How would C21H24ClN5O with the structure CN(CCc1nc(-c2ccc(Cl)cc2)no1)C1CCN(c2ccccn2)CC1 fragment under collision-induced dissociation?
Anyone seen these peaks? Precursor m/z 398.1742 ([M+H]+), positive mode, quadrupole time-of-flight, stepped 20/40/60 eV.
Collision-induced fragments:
strong (>30%): 84.0812 [C5H10N+] 107.0612 [C6H7N2+] 161.1082 [C10H13N2+]
medium (5-30%): 78.0342 [C5H4N+] 133.0768 [C8H9N2+] 159.0924 [C10H11N2+] 204.1502 [C12H18N3+] 398.1752 [C21H25ClN5O+]
CCS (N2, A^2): 185.0
